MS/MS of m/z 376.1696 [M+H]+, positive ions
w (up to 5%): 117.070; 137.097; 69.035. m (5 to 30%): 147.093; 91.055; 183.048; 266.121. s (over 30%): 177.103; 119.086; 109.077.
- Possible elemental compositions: C14H28F3N3OS2 (-0.7 ppm), C19H25N3O3S (+1.8 ppm), C14H20F3N7O2 (-2.0 ppm); 83 CHNOPSFCl formulas within 10 ppm
- Write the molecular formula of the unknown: C19H25N3O3S
- From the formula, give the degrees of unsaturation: 9
- Output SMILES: CCCc1ccc(S(=O)(=O)NC2(c3noc(C4CC4)n3)CCCC2)cc1
- Which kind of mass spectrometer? Bruker timsTOF Pro 2
- CE: 40 eV
- CCS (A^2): 191.7
